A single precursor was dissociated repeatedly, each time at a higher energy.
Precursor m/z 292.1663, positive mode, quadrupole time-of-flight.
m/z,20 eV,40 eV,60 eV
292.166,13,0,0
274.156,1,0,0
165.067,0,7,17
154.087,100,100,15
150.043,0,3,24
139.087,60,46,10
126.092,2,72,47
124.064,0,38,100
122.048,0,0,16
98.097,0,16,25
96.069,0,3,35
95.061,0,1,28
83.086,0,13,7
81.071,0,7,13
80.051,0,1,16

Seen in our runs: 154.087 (C8H12NO2+) tops the low-energy scan, 124.064 (C6H8N2O+) tops the high-energy scan.
adduct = [M+H]+
formula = C15H21N3O3
smiles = COc1ccc(NC(=O)CC2CCCCNC2=O)c(C)n1
